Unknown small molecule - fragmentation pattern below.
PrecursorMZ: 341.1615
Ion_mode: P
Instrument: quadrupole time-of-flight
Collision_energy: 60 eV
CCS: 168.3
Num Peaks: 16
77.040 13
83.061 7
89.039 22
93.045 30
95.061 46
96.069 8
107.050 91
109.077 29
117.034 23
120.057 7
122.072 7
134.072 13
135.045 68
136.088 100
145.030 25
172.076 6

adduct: [M+H]+
neutral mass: 340.1535
precursor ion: C18H21N4O3+
fragments: 136.088 C7H10N3+, 135.045 C8H7O2+, 107.050 C7H7O+
diagnostic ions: 77.040 = phenyl
formula: C18H20N4O3
rdbe: 11
groups: carboxylic acid, amide, benzene ring, piperazine
smiles: Cc1nccnc1N1CCN(C(=O)Cc2ccc(C(=O)O)cc2)CC1
name: 4-{2-[4-(3-methylpyrazin-2-yl)piperazin-1-yl]-2-oxoethyl}benzoic acid
